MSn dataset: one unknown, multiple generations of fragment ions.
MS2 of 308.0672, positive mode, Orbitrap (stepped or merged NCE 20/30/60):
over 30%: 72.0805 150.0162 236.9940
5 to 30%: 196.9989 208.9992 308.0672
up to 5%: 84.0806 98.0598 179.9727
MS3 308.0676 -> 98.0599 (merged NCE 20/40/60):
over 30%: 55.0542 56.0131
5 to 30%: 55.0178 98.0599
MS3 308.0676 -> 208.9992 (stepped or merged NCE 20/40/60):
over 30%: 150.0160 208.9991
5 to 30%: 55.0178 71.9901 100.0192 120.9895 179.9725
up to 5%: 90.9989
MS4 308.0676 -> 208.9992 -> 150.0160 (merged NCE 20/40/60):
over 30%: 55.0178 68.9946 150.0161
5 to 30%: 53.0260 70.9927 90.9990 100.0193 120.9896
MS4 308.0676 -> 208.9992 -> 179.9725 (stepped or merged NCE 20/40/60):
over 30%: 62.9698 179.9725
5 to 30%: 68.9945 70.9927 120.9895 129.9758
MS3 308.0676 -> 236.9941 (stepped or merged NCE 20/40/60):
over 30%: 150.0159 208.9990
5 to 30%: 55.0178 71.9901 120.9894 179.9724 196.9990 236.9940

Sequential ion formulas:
C11H13F3N3O2S+ -(C6H5F3N2OS)-> C5H8NO+
C11H13F3N3O2S+ -(C5H9NO)-> C6H4F3N2OS+ -(CHNS)-> C5H3F3NO+
C11H13F3N3O2S+ -(C5H9NO)-> C6H4F3N2OS+ -(CH3N)-> C5HF3NOS+
C11H13F3N3O2S+ -(C4H9N)-> C7H4F3N2O2S+
Question: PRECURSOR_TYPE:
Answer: [M+H]+
Question: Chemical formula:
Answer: C11H12F3N3O2S
Question: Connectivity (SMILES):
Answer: O=C(CSc1nc(=O)cc(C(F)(F)F)[nH]1)N1CCCC1
